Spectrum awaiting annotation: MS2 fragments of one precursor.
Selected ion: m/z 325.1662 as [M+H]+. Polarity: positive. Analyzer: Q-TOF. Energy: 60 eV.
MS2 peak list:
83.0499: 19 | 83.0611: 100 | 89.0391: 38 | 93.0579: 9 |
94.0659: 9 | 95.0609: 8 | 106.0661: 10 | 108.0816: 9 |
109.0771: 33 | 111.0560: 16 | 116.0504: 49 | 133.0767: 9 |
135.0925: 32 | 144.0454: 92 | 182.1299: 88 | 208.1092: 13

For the [M+H]+ case the neutral comes to 325.1662 - 1.0073 = 324.1589 Da.
34 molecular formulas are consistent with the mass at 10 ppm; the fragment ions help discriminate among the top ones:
C18H20N4O2 +0.9 ppm, 100%
C15H21FN4O3 -2.6 ppm, 100%
C11H17FN10O +5.7 ppm, 100%
Equal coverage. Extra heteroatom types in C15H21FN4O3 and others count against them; C18H20N4O2 stands (+0.9 ppm, RDBE 11).
Reading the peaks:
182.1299 C9H16N3O+, loss of C9H5NO
144.0454 C9H6NO+, loss of C9H15N3O
116.0504 C8H6N+, loss of C10H15N3O2
109.0771 C6H9N2+, loss of C12H12N2O2
83.0611 C4H7N2+, loss of C14H14N2O2
Matched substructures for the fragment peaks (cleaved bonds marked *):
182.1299 *NC1CCOC(c2cncn2C)C1
144.0454 *C(=O)c1cc2ccccc2[nH]1
116.0504 *c1cc2ccccc2[nH]1
109.0771 *CC(*)c1cncn1C
This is N-[2-(1-methyl-1H-imidazol-5-yl)oxan-4-yl]-1H-indole-2-carboxamide (C18H20N4O2): Cn1cncc1C1CC(NC(=O)c2cc3ccccc3[nH]2)CCO1
